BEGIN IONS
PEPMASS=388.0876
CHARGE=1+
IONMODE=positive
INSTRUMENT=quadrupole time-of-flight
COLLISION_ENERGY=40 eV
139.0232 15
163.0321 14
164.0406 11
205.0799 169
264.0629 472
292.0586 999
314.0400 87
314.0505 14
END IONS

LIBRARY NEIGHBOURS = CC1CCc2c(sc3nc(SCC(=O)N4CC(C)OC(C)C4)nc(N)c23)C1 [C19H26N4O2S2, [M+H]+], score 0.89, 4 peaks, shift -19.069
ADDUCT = [M+Na]+
CANDIDATE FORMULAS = C15H19N5O2S2 (+1.0 ppm), C14H15N5O7 (+3.4 ppm), C13H20ClF4NO4 (-9.1 ppm); 118 CHNOPSFCl formulas within 10 ppm
FORMULA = C15H19N5O2S2
FRAGMENTS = 314.0400 C13H13N3NaOS2+, 292.0586 C13H14N3OS2+, 264.0629 C12H14N3S2+
GROUPS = amide, imide, urea, thioether, thiophene, pyrimidine
SMILES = CNC(=O)NC(=O)CSc1nc(N)c2c3c(sc2n1)CC(C)CC3
